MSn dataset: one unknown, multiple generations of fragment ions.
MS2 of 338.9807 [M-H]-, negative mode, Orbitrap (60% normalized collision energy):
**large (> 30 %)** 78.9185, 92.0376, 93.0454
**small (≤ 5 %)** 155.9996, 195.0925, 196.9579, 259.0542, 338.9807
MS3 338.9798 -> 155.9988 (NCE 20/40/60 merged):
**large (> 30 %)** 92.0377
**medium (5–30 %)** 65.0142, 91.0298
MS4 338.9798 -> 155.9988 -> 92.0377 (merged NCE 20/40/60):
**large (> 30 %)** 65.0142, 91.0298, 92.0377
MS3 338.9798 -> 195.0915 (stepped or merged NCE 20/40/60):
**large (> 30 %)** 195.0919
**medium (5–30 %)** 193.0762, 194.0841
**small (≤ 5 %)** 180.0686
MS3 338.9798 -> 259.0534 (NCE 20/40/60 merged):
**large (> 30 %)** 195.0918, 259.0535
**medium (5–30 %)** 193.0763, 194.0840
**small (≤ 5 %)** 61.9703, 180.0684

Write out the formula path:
C13H12BrN2O2S- -(C8H8Br)-> C5H4N2O2S- -(O2S)-> C5H4N2-
C13H12BrN2O2S- -(BrH)-> C13H11N2O2S-
Question: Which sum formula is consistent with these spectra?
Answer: C13H13BrN2O2S
Question: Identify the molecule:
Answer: 2-bromo-4,5-dimethyl-N-(4-pyridinyl)benzenesulfonamide
Question: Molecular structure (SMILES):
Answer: c1(Br)cc(C)c(C)cc1S(=O)(=O)Nc1ccncc1
